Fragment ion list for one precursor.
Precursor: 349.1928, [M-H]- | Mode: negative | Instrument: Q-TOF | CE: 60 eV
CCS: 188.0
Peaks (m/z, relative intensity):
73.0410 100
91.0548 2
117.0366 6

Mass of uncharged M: 350.1994. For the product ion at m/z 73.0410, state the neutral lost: C20H20O. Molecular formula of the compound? C22H26N2O2. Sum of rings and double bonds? 11. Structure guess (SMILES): c12ccccc1C(NC(=O)CNC(=O)Cc1ccccc1)C(C)CCC2. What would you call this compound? N-[({6-methyl-6,7,8,9-tetrahydro-5H-benzo[7]annulen-5-yl}carbamoyl)methyl]-2-phenylacetamide.
